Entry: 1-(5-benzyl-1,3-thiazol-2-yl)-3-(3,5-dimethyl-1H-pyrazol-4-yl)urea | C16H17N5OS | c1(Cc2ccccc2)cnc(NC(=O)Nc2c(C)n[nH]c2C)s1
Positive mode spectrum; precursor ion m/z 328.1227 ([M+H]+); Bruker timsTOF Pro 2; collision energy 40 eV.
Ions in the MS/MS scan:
91.055:26[C7H7+] 95.061:9[C5H7N2+] 112.088:5[C5H10N3+] 138.067:43[C6H8N3O+] 191.064:100[C10H11N2S+] 217.044:12[C11H9N2OS+]
